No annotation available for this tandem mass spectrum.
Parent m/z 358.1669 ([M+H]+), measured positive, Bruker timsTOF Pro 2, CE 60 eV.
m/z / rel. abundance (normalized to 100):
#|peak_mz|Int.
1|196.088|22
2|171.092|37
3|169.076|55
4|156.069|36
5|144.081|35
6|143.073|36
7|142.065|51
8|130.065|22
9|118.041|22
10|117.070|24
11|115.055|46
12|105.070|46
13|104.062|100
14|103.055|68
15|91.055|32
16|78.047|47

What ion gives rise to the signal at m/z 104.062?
C8H8+
Proposed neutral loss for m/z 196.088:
C9H10N2O
Molecular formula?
C21H19N5O
DBE:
15
Report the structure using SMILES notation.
O(Cc1cccc(CNc2cncc(-n3cccn3)n2)c1)c1ccccc1
